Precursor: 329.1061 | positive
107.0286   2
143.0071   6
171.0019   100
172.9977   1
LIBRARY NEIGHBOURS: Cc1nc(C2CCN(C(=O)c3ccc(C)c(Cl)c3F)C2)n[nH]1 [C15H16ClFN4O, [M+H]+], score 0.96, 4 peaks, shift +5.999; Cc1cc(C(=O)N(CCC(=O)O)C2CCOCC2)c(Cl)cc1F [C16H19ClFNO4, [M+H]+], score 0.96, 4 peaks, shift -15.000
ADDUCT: [M+H]+
CANDIDATE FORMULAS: C15H18ClFN2O3 (-0.5 ppm), C8H18ClFN8OS (-2.6 ppm), C17H22Cl2O2 (-2.6 ppm), C13H22F2O3S2 (+3.0 ppm), C12H22Cl2N2O4 (+9.6 ppm); 70 CHNOPSFCl formulas within 10 ppm
FORMULA: C15H18ClFN2O3
FRAGMENTS: 171.0019 C8H5ClFO+, 143.0071 C7H5ClF+
GROUPS: amide, alcohol, benzene ring, piperidine, aryl fluoride, aryl chloride
SMILES: Cc1ccc(C(=O)N2CCCC(O)(CC(N)=O)C2)c(F)c1Cl
INSTRUMENT: Bruker timsTOF Pro 2
COLLISION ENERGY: 40 eV
CCS: 171.0
